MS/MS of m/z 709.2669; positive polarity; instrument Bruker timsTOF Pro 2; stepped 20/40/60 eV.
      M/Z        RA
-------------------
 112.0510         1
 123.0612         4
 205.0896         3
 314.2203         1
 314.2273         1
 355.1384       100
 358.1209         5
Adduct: [2M+H]+
Neutral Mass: 354.1304
Formula: C16H17F3N4O2
Smiles: c1c(F)cccc1C(C)C(=O)N1CCn2c(nn(CC(F)F)c2=O)C1
